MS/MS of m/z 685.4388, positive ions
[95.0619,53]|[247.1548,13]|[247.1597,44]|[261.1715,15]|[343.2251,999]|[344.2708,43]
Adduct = [2M+H]+
Formula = C18H26N6O
Fragments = 343.2251 C18H27N6O+, 95.0619 C5H7N2+
Smiles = CN(C)c1ccc(C(=O)N2CCCN(Cc3cnn(C)c3)CC2)nc1
Instrument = Bruker timsTOF Pro 2
Collision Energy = 40 eV
Ccs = 259.5
